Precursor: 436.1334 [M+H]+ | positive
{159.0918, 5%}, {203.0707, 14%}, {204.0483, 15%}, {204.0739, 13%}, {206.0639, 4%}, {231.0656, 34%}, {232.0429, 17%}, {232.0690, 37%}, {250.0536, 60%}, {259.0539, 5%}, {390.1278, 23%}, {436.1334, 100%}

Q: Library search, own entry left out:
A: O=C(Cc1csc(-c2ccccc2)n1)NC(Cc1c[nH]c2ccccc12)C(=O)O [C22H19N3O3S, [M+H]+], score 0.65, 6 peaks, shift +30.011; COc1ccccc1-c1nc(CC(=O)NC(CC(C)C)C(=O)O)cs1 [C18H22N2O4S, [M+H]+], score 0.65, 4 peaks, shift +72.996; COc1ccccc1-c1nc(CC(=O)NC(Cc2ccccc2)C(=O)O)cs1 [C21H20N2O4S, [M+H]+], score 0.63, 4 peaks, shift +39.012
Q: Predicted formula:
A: C23H21N3O4S
Q: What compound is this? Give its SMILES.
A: COc1ccccc1-c1nc(CC(=O)NC(Cc2c[nH]c3ccccc23)C(=O)O)cs1
Q: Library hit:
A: (2S)-3-(1H-indol-3-yl)-2-{2-[2-(2-methoxyphenyl)-1,3-thiazol-4-yl]acetamido}propanoic acid
Q: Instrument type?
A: Orbitrap ID-X
Q: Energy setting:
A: NCE 20%
